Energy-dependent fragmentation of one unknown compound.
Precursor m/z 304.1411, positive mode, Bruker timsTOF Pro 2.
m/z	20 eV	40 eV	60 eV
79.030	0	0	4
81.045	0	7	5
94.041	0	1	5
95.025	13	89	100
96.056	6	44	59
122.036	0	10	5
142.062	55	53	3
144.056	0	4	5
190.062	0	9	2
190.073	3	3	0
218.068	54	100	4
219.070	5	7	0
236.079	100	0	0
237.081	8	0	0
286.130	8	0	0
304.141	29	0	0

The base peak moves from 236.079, C9H10N5O3+, at the lowest energy to 95.025, C4H3N2O+, at the highest.
ADDUCT	[M+H]+
FRAGMENTS	236.079 C9H10N5O3+; 218.068 C9H8N5O2+; 142.062 C5H8N3O2+; 96.056 C4H6N3+; 95.025 C4H3N2O+
FORMULA	C14H17N5O3
SMILES	C(C1CCC1)n1nccc1C(=O)Nc1ccn(CC(=O)O)n1
